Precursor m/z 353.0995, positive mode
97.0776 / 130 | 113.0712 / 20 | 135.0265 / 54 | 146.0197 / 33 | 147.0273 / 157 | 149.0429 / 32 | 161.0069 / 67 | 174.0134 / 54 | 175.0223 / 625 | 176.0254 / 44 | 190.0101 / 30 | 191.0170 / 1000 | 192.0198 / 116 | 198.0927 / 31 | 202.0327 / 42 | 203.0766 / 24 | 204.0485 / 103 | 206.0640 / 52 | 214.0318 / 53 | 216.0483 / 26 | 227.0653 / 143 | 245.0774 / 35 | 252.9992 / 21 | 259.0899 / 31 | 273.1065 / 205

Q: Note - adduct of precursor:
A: [M+H]+
Q: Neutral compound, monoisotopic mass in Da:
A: 352.0915
Q: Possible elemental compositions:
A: C16H20N2O3S2 (+2.0 ppm), C8H16F4N6O3S (-5.3 ppm), C16H17FN2O4S (+8.3 ppm), C13H16N6O4S (-8.9 ppm), C14H19F2O6P (+9.9 ppm); 120 CHNOPSFCl formulas within 10 ppm
Q: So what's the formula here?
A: C16H20N2O3S2
Q: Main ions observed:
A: 273.1065 C15H17N2OS+; 227.0653 C13H11N2S+; 204.0485 C11H10NOS+; 175.0223 C10H7OS+; 161.0069 C9H5OS+; 147.0273 C9H7S+; 135.0265 C8H7S+; 97.0776 C5H9N2+
Q: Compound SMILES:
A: CN(C(=O)c1sc2ccccc2c1CS(C)(=O)=O)C1CCNC1
Q: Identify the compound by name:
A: 3-(methanesulfonylmethyl)-N-methyl-N-(pyrrolidin-3-yl)-1-benzothiophene-2-carboxamide
Q: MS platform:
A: Bruker timsTOF Pro 2
Q: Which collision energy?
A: 40 eV
Q: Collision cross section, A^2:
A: 178.3
